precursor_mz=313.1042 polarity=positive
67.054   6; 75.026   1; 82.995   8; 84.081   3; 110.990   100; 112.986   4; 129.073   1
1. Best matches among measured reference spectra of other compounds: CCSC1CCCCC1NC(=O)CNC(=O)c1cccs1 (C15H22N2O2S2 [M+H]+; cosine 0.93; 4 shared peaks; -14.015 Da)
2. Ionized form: [M+H]+
3. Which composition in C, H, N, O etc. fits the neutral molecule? C14H20N2O2S2
4. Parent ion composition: C14H21N2O2S2+
5. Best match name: N-[2-(ethylsulfanyl)cyclopentyl]-2-[(thiophen-2-yl)formamido]acetamide
6. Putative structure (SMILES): CCSC1CCCC1NC(=O)CNC(=O)c1cccs1
7. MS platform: Bruker timsTOF Pro 2
8. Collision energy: 60 eV
9. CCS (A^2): 176.1
